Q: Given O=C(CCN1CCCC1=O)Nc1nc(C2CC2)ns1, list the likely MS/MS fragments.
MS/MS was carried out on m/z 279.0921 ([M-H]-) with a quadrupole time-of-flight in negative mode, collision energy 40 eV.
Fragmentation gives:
medium (5-30%): 95.0251	84.0456
large (30-100%): 180.0777
CCS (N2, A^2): 168.5
